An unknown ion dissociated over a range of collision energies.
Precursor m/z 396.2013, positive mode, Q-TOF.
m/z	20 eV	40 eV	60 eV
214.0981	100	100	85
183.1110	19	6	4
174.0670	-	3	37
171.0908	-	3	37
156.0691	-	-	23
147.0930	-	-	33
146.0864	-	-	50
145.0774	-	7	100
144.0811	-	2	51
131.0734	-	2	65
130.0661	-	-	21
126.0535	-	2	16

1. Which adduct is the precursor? [M+H]+
2. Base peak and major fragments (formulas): 214.0981 C12H12N3O+; 183.1110 C7H14F3N2+; 174.0670 C9H8N3O+; 171.0908 C11H11N2+; 126.0535 C4H7F3N+
3. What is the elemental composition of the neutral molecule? C19H24F3N5O
4. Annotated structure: Cc1ccc(-n2nc(NC(=O)N3CCN(CC(F)(F)F)C(C)C3)cc2C)cc1
